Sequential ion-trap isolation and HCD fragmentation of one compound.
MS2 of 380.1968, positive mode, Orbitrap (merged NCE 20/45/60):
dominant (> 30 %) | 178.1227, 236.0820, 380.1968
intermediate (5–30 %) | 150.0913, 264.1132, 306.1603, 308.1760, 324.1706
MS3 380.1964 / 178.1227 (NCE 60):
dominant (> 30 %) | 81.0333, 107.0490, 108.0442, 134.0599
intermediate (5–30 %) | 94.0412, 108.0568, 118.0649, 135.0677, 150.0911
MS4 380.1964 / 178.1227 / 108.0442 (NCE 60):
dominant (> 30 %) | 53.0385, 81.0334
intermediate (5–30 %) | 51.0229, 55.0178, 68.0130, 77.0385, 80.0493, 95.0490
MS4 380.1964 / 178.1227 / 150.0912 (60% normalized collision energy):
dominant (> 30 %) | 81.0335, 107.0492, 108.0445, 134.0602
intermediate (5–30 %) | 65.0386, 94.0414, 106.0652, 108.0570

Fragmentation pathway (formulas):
C22H26N3O3+, minus C11H10N2O2 gives C11H16NO+, minus C2H4 gives C9H12NO+
ADDUCT: [M+H]+
FORMULA: C22H25N3O3
SMILES: CCCN(c1ccc(OCC)cc1)c1nc(C(=O)OCC)nc2ccccc12
